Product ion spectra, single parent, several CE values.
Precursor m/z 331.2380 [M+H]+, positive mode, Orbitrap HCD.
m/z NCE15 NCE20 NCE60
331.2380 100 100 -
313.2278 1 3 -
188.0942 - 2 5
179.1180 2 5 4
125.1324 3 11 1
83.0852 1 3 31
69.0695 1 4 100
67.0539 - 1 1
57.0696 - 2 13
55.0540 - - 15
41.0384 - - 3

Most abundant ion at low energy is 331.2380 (C20H31N2O2+); at high energy it is 69.0695 (C5H9+).
Question: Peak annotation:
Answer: 125.1324 C9H17+, 83.0852 C6H11+, 69.0695 C5H9+, 57.0696 C4H9+, 55.0540 C4H7+
Question: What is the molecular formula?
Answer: C20H30N2O2
Question: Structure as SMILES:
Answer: CCCC1CCC(C(=O)Nc2ccccc2N2CCOCC2)CC1
